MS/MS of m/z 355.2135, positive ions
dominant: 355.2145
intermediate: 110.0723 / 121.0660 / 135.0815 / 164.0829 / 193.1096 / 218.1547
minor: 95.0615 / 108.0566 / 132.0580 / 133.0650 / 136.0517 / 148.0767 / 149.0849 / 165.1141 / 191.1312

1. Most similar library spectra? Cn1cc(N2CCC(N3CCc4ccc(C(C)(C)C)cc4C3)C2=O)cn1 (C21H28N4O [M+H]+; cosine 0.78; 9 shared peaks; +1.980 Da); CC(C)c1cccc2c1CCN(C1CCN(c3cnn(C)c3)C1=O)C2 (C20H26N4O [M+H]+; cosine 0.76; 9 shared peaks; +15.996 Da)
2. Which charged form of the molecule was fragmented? [M+H]+
3. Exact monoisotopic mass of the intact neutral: 354.2056
4. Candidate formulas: C20H26N4O2 (+1.8 ppm), C10H27FN10OS (-3.3 ppm), C19H31ClN2O2 (-3.3 ppm), C18H36Cl2O2 (-8.5 ppm), C25H26N2 (-9.5 ppm); 41 CHNOPSFCl formulas within 10 ppm
5. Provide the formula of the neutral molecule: C20H26N4O2
6. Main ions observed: 218.1547 C14H20NO+; 193.1096 C9H13N4O+; 164.0829 C8H10N3O+; 135.0815 C9H11O+; 110.0723 C5H8N3+
7. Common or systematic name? 1-(1-methyl-1H-pyrazol-4-yl)-3-(6-propoxy-1,2,3,4-tetrahydroisoquinolin-2-yl)pyrrolidin-2-one
8. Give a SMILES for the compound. CCCOc1ccc2c(c1)CCN(C1CCN(c3cnn(C)c3)C1=O)C2
9. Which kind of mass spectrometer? Bruker timsTOF Pro 2
10. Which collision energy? 20/40/60 eV combined
11. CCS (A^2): 196.8
